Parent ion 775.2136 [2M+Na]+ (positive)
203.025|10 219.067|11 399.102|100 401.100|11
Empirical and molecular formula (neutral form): C18H21ClN4OS
Determine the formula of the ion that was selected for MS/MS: C36H42Cl2N8NaO2S2+
Propose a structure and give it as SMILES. N1(c2ccccc2Cl)CCN(C(=O)NC(c2nccs2)C2CC2)CC1
MS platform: Bruker timsTOF Pro 2
Energy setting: 60 eV
Collision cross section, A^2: 282.6
